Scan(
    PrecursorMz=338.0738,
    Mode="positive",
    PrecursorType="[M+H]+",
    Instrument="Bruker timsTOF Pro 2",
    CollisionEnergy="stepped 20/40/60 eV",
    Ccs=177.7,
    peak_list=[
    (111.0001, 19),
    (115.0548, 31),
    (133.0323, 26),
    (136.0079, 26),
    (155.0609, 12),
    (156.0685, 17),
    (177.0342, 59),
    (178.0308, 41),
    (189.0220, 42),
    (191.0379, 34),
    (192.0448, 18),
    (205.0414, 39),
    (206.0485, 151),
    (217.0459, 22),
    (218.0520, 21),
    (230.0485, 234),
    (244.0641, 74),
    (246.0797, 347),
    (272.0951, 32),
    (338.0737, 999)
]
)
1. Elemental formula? C15H16ClN3O2S
2. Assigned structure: O=S1(=O)CCCC1CNc1ccc(-c2ccccc2Cl)nn1
